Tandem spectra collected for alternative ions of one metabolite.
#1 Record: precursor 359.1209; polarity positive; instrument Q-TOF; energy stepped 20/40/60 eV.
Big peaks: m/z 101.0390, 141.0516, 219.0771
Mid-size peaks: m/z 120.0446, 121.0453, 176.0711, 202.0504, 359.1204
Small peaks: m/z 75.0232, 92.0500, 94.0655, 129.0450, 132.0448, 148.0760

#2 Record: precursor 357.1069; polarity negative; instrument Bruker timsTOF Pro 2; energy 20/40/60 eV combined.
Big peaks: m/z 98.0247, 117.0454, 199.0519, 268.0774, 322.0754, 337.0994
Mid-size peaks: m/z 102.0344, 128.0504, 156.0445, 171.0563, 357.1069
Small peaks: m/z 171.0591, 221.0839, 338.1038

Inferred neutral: 358.1136 from 359.1209 as [M+H]+; 358.1142 from 357.1069 as [M-H]-
Question: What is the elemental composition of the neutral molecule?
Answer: C19H16F2N2O3
Question: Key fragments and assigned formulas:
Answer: from the [M+H]+ precursor, 219.0771 C11H11N2O3+; 176.0711 C10H10NO2+; 141.0516 C8H7F2+; 121.0453 C8H6F+; 101.0390 C8H5+
Question: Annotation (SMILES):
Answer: CC(NC(=O)c1ccc(N2C(=O)CCC2=O)cc1)c1ccc(F)cc1F
